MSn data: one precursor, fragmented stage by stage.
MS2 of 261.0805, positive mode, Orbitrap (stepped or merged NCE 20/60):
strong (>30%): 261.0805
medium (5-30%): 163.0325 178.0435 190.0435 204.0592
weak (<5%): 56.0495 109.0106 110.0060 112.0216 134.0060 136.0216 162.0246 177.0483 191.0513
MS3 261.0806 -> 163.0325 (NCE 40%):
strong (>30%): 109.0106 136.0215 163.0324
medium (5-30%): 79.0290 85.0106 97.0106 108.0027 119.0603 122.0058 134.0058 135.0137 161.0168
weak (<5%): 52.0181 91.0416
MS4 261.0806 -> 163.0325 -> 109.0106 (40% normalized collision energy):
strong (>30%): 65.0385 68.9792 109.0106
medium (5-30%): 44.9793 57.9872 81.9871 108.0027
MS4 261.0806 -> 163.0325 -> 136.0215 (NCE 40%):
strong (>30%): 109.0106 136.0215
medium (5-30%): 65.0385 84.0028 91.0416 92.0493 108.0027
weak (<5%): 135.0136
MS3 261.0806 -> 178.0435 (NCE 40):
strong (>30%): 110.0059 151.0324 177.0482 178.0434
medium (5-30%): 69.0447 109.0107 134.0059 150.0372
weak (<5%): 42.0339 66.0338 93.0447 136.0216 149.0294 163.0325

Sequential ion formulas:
C12H13N4OS+ -(C4H6N2O)-> C8H7N2S+ -(C2H2N2)-> C6H5S+
C12H13N4OS+ -(C4H6N2O)-> C8H7N2S+ -(CHN)-> C7H6NS+
C12H13N4OS+ -(C4H5NO)-> C8H8N3S+
- Adduct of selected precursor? [M+H]+
- Best-fit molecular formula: C12H12N4OS
- Candidate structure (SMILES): O=C1CN(c2cc(-c3cccs3)ncn2)CCN1
